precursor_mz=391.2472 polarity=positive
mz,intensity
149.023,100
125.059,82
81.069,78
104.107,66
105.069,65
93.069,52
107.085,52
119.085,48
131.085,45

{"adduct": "[M+H]+", "neutral_mass": "390.2406", "formula": "C23H34O5", "fragments": "149.023 C8H5O3+; 125.059 C7H9O2+; 81.069 C6H9+", "instrument": "Orbitrap ID-X", "collision_energy": "60% (normalized)"}
